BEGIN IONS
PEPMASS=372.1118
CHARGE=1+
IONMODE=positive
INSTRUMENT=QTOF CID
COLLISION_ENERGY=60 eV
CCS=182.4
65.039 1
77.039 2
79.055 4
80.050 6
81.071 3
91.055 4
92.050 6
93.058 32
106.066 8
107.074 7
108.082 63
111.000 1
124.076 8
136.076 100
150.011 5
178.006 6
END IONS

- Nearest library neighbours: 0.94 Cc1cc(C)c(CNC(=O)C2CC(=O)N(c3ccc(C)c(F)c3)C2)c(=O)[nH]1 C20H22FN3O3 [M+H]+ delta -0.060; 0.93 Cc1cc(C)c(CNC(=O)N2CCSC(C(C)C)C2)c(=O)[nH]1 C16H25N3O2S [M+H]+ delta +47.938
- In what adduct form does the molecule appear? [M+H]+
- What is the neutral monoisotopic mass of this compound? 371.1037
- Formulas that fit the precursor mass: C10H11F6N9 (+1.0 ppm), C16H21NO7S (+1.8 ppm), C19H18ClN3O3 (+2.3 ppm), C20H21NO2S2 (+8.5 ppm), C13H17N5O8 (-8.6 ppm); 113 CHNOPSFCl formulas within 10 ppm
- Elemental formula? C19H18ClN3O3
- How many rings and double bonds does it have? 12
- Connectivity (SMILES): c1(=O)[nH]c(C)cc(C)c1CNC(=O)c1c(-c2ccccc2Cl)noc1C
- Can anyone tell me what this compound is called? 3-(2-chlorophenyl)-N-[(4,6-dimethyl-2-oxo-1,2-dihydropyridin-3-yl)methyl]-5-methyl-1,2-oxazole-4-carboxamide
